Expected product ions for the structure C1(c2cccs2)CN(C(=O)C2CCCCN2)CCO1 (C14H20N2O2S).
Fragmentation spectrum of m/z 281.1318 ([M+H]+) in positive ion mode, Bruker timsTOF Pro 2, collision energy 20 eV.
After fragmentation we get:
84.0816:100 170.0641:10 198.0591:24 281.1328:68
Ion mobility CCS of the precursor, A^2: 158.6
